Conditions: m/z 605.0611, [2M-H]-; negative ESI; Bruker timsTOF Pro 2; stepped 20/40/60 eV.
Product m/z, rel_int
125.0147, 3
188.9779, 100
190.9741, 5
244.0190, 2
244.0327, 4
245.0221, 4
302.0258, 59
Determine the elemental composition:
C12H14ClNO4S
Which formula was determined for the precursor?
C24H27Cl2N2O8S2-
Exercise: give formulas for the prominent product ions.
302.0258 C12H13ClNO4S-; 188.9779 C7H6ClO2S-
Can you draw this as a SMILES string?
C=CCN(CC(=O)O)S(=O)(=O)c1cc(Cl)ccc1C
